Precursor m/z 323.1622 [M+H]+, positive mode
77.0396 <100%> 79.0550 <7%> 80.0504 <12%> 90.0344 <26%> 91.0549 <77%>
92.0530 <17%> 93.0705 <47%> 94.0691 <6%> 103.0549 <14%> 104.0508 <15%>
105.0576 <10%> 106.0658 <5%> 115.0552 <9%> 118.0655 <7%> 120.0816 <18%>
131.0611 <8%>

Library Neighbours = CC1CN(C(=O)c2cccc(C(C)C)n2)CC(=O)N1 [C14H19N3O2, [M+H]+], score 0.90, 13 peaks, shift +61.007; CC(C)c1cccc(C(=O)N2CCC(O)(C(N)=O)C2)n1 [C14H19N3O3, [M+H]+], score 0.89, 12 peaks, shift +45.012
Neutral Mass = 322.1542
Formula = C17H18N6O
Fragments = 91.0549 C7H7+; 90.0344 C6H4N+; 77.0396 C6H5+
Smiles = c1(-n2nnnc2C)cccc(NC(=O)c2cccc(C(C)C)n2)c1
Instrument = Bruker timsTOF Pro 2
Collision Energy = 60 eV
Ccs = 187.9
